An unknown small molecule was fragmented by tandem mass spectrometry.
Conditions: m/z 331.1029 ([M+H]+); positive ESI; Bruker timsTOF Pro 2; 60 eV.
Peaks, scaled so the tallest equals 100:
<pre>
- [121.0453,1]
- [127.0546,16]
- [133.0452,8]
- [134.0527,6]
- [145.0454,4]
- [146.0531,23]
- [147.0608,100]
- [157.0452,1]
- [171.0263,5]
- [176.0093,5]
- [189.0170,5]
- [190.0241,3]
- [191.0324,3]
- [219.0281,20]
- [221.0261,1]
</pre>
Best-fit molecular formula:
C16H15FN4OS
Give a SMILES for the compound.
c1(-c2cc(C(=O)NCc3ncnn3C)sc2C)ccc(F)cc1
Which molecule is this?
4-(4-fluorophenyl)-5-methyl-N-[(1-methyl-1H-1,2,4-triazol-5-yl)methyl]thiophene-2-carboxamide
